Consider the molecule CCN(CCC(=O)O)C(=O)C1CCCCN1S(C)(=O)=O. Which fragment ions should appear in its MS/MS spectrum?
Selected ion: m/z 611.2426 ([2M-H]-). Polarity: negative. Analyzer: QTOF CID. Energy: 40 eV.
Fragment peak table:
305.118/100 (C12H21N2O5S-)|78.986/41 (CH3O2S-)|225.125/31 (C11H17N2O3-)|233.096/27 (C9H17N2O3S-)|227.140/19 (C11H19N2O3-)|
188.038/3 (C7H10NO3S-)|116.071/3 (C5H10NO2-)|153.103/2 (C8H13N2O-)
CCS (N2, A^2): 240.1
